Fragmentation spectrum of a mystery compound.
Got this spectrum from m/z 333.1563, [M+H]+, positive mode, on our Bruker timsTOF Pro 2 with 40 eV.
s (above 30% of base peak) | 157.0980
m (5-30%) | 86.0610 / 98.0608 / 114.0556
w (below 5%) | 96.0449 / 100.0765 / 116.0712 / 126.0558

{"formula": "C16H20N4O4", "smiles": "c1cccc(-c2nnc(CN3CCOC(C(=O)NC)C3)o2)c1OC", "name": "4-{[5-(2-methoxyphenyl)-1,3,4-oxadiazol-2-yl]methyl}-N-methylmorpholine-2-carboxamide"}
